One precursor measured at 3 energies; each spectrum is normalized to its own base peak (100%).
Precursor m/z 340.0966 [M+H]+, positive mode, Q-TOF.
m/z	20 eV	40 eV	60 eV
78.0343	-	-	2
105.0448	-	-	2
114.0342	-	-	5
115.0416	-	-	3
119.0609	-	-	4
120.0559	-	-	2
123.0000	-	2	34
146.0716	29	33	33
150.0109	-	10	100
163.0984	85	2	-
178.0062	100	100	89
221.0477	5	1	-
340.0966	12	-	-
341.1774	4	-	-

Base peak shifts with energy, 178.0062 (C9H5ClNO+) first, then 150.0109 (C8H5ClN+) at the top of the ramp.
1. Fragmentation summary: 178.0062 C9H5ClNO+; 163.0984 C8H11N4+; 150.0109 C8H5ClN+; 146.0716 C8H8N3+
2. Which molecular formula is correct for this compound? C17H14ClN5O
3. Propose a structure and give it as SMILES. N#Cc1cccnc1NCCNC(=O)c1c[nH]c2cc(Cl)ccc12
